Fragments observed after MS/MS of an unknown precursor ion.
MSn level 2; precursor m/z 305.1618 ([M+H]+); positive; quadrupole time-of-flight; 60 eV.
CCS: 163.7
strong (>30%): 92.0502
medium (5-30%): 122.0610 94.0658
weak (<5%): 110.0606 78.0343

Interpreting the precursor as [M+H]+ gives M = 305.1618 - 1.0073, i.e. 304.1545 Da.
Got 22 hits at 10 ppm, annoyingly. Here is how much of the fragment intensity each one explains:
C12H21FN4O4 -0.5 ppm, 100%
C13H25N2O4P -2.2 ppm, 100%
C15H20N4O3 +3.2 ppm, 100%
C13H22F2N4S +3.9 ppm, 100%
C20H20N2O -10.0 ppm, 100%
Both C15H20N4O3 and C20H20N2O account for the product ions equally. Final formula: C15H20N4O3 (+3.2 ppm, RDBE 8).
Diagnostic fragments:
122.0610 C7H8NO+, loss of C8H13N3O2
110.0606 C6H8NO+, loss of C9H13N3O2
94.0658 C6H8N+, loss of C9H13N3O3
92.0502 C6H6N+, loss of C9H15N3O3
78.0343 C5H4N+, loss of C10H17N3O3
Give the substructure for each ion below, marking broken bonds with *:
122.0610 *Cc1cccnc1OC
110.0606 *c1cccnc1OC
94.0658 *Cc1cccnc1*
92.0502 *Cc1cccnc1*
The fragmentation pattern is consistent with COc1ncccc1CN1CCOC(C)C1c1nc(C)no1, formula C15H20N4O3.
